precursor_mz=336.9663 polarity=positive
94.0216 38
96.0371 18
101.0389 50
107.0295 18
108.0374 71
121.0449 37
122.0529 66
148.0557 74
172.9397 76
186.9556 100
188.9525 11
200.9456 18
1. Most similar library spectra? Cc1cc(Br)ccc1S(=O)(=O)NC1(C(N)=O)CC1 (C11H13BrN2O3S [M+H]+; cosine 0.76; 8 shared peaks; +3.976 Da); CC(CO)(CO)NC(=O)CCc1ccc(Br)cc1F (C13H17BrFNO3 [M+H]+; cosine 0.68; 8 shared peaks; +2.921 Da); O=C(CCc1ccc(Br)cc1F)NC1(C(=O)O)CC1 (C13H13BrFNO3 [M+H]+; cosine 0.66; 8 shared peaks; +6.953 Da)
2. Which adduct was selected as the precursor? [M+H]+
3. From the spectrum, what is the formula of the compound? C10H10BrFN2O3S
4. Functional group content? amide, sulfonamide, benzene ring, aryl fluoride, aryl bromide
5. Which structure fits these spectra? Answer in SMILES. NC(=O)C1(NS(=O)(=O)c2cc(F)ccc2Br)CC1
6. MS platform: Bruker timsTOF Pro 2
7. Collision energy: 60 eV
8. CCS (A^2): 159.1
